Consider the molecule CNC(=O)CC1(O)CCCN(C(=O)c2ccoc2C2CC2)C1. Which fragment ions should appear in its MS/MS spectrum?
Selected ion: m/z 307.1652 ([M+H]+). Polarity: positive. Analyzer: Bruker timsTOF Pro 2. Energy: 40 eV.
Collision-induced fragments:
mz_array = { 135.045,107.049,96.081,82.065,79.054,77.038 };
intensity_array = { 424,1000,202,25,310,220 };
ion = ["C8H7O2+","C7H7O+","C6H10N+","C5H8N+","C6H7+","C6H5+"]
